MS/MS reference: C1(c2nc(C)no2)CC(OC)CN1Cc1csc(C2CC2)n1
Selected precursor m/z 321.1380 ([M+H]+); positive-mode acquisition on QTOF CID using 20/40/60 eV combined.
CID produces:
mz 68.050 intens 38
mz 70.995 intens 196
mz 138.038 intens 999
mz 140.033 intens 53
mz 205.080 intens 160
mz 237.106 intens 994
mz 239.103 intens 63
mz 321.139 intens 37
